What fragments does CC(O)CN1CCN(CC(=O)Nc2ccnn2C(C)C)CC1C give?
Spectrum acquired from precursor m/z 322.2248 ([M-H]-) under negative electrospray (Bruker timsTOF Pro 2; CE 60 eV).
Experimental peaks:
82.042/1.00, 108.021/0.17, 108.056/0.12
CCS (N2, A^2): 187.4
